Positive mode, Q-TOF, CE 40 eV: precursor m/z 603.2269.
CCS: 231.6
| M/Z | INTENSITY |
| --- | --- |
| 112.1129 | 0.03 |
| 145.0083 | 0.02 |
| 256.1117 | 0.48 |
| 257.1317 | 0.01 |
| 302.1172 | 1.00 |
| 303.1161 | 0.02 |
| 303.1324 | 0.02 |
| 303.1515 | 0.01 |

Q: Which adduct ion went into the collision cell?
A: [2M+H]+
Q: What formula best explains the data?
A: C12H19N3O4S
Q: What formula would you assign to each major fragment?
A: 302.1172 C12H20N3O4S+; 256.1117 C11H18N3O2S+
Q: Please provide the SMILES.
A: Cc1[nH]ncc1S(=O)(=O)N1CCCCCCC1C(=O)O
